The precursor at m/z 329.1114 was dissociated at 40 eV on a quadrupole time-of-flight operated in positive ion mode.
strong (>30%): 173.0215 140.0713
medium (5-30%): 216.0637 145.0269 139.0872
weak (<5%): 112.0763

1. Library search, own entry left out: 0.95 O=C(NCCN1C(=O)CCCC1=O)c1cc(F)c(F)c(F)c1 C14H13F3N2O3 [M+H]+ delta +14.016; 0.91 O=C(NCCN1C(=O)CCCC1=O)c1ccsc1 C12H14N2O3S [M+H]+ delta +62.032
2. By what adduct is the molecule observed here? [M+H]+
3. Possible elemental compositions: C15H15F3N2O3 (+2.0 ppm), C9H17FN4O8 (+3.3 ppm), C13H26ClO3PS (+3.8 ppm), C16H22FO2PS (-6.4 ppm); 69 CHNOPSFCl formulas within 10 ppm
4. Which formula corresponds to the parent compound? C15H15F3N2O3
5. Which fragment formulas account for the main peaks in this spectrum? 216.0637 C10H9F3NO+; 173.0215 C8H4F3O+; 145.0269 C7H4F3+; 112.0763 C6H10NO+
6. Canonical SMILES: O=C(NCCN1C(=O)CCCC1=O)c1cccc(C(F)F)c1F
